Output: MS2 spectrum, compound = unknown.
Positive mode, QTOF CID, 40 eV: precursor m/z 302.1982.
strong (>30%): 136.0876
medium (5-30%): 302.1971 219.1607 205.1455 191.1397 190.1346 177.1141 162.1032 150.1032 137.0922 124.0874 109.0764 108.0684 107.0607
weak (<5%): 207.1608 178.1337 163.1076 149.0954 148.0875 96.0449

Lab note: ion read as [M+H]+, so M = 302.1982 - 1.0073 = 301.1909 Da.
My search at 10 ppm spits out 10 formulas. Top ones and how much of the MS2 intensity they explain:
C13H24FN5O2 -1.6 ppm, 63%
C16H23N5O +2.2 ppm, 90%
C14H28N3O2P -3.3 ppm, 60%
C10H25F2N5O3 -5.4 ppm, 12%
C13H27N5OS -9.0 ppm, 62%
Top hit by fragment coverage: C16H23N5O [+2.2 ppm, RDBE 8]
With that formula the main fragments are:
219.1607 C12H19N4+, loss of C4H5NO
205.1455 C11H17N4+, loss of C5H7NO
190.1346 C11H16N3+, loss of C5H8N2O
177.1141 C9H13N4+, loss of C7H11NO
162.1032 C9H12N3+, loss of C7H12N2O
150.1032 C8H12N3+, loss of C8H12N2O
136.0876 C7H10N3+, loss of C9H14N2O
109.0764 C6H9N2+, loss of C10H15N3O
107.0607 C6H7N2+, loss of C10H17N3O
Product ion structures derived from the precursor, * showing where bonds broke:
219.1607 *CNC1CCN(c2cc(C)nc(C)n2)CC1
205.1455 *NC1CCN(c2cc(C)nc(C)n2)CC1
190.1346 *C1CCN(c2cc(C)nc(C)n2)CC1
109.0764 *c1cc(C)nc(C)n1
Structure: Cc1cc(N2CCC(NCc3conc3C)CC2)nc(C)n1 (C16H23N5O).
